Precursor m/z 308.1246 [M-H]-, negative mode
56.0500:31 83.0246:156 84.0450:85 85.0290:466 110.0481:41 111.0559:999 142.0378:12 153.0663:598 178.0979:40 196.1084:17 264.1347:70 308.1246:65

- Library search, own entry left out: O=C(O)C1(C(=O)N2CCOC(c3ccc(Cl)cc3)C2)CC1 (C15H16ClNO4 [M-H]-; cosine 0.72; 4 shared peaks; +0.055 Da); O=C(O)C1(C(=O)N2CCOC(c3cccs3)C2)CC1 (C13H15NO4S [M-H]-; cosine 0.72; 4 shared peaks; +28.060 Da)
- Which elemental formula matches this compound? C14H19N3O5
- What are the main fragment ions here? 153.0663 C7H9N2O2-; 111.0559 C5H7N2O-; 85.0290 C4H5O2-
- Any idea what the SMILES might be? CC(C)c1nc(C2CN(C(=O)C3(C(=O)O)CC3)CCO2)no1
- MS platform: Orbitrap ID-X
- Which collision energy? NCE 20
